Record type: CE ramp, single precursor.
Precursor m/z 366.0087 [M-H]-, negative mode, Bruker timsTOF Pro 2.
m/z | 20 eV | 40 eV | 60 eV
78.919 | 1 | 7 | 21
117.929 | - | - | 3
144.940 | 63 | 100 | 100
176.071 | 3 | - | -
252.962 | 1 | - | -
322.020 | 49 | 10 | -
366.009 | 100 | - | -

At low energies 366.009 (C14H13BrN3O4-) dominates the spectrum; 144.940 (C3H2BrN2-) does so at high energies.
Fragments	322.020 C13H13BrN3O2-, 144.940 C3H2BrN2-, 78.919 Br-
Formula	C14H14BrN3O4
Smiles	O=C(O)C1CCCN1C(=O)c1ccc(Cn2cc(Br)cn2)o1
Name	(2R)-1-{5-[(4-bromo-1H-pyrazol-1-yl)methyl]furan-2-carbonyl}pyrrolidine-2-carboxylic acid
